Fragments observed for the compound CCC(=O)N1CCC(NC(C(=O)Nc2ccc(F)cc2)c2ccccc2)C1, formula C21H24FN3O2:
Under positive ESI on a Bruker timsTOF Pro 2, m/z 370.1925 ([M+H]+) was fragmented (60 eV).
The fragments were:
70.066:5 = C4H8N+|75.024:2|87.092:2 = C4H11N2+|91.055:47 = C7H7+|95.030:42 = C6H4F+|106.066:5 = C7H8N+|122.041:100 = C7H5FN+|126.092:5 = C7H12NO+|150.036:59 = C8H5FNO+|158.097:4|175.124:4|180.082:4|183.061:2|185.065:5|198.072:6 = C13H9FN+|200.088:48 = C13H11FN+.
CCS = 192.8
